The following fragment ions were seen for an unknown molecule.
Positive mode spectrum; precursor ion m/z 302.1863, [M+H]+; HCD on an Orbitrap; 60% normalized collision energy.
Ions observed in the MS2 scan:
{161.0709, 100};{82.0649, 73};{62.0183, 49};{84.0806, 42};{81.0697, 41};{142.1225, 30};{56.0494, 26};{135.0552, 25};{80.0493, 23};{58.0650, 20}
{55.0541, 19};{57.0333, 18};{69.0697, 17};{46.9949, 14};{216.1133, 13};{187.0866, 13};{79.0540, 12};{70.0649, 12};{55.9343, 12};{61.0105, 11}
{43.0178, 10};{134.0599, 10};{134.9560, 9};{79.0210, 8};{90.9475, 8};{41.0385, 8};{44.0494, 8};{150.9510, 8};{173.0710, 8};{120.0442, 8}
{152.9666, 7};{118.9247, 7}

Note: [M+H]+ assumed; M = 302.1863 - 1.0073 = 301.1790 Da.
5 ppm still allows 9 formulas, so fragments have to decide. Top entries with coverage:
C17H23N3O2 0.0 ppm, 80%
C8H25FN7O2P -0.4 ppm, 51%
C10H23N9S -2.3 ppm, 56%
C14H24FN3O3 -3.8 ppm, 54%
Result: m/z 161.0709 explained (C9H9N2O+, C17H23N3O2); not explained (C10H23N9S).
Fragment-based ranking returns C17H23N3O2; error = 0.0 ppm, RDBE = 8.
Assign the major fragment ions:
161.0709 C9H9N2O+, loss of C8H15NO
142.1225 C8H16NO+, loss of C9H8N2O
84.0806 C5H10N+, loss of C12H14N2O2
82.0649 C5H8N+, loss of C12H16N2O2
81.0697 C6H9+, loss of C11H15N3O2
Record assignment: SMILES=c1ccc2oc(N3CCN(CC4CCCOC4)CC3)nc2c1; formula=C17H23N3O2
